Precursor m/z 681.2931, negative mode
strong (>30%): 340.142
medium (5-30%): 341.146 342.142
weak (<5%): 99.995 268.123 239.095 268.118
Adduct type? [2M-H]-. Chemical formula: C16H24ClN3O3. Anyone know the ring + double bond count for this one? 6. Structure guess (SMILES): CCN(CC(=O)O)C1CCN(C(=O)c2cc(Cl)cn2CC)CC1. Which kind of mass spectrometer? Bruker timsTOF Pro 2. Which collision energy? 40 eV. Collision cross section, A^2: 252.6.
